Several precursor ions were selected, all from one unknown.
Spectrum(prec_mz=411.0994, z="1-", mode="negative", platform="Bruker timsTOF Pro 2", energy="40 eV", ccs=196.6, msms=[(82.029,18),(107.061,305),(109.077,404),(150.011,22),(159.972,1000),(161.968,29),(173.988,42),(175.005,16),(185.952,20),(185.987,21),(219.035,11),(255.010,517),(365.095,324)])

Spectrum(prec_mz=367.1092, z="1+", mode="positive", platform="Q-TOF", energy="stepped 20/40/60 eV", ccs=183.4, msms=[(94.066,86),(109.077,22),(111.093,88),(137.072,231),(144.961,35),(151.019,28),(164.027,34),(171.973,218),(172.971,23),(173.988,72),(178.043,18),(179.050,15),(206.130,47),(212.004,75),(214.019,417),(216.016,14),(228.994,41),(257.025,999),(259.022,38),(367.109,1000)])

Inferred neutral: 366.1012 from 411.0994 as [M+HCOO]-, 366.1019 from 367.1092 as [M+H]+
FORMULA	C17H20Cl2N4O
FRAGMENTS	from the [M+HCOO]- precursor, 365.095 C17H19Cl2N4O-, 255.010 C11H9Cl2N2O-, 159.972 C6H4Cl2N-, 109.077 C6H9N2-, 107.061 C6H7N2-
SMILES	N#CC1CCN(C(=O)NC2CCN(c3ccc(Cl)cc3Cl)C2)CC1
